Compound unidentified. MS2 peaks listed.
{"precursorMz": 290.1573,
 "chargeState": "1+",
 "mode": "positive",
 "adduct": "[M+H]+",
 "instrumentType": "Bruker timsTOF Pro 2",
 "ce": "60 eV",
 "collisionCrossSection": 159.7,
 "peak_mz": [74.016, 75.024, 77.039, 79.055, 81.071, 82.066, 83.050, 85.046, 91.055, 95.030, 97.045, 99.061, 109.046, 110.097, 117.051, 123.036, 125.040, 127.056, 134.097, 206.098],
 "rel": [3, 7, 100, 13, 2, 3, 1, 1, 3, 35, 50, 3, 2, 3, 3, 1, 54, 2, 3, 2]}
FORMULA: C14H21F2NO3
NAME: 1-[(3aS,7aR)-octahydrofuro[3,2-c]pyridin-5-yl]-2,2-difluoro-2-(1-hydroxycyclopentyl)ethan-1-one
SMILES: O=C(N1CCC2OCCC2C1)C(F)(F)C1(O)CCCC1
